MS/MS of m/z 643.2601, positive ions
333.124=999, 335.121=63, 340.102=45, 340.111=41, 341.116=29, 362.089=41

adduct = [2M+Na]+
formula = C15H22N2O3S
name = ethyl 2-[N-cyclohexyl-1-(2-methyl-1,3-thiazol-5-yl)formamido]acetate
smiles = CCOC(=O)CN(C(=O)c1cnc(C)s1)C1CCCCC1
instrument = Bruker timsTOF Pro 2
collision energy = stepped 20/40/60 eV
ccs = 254.5
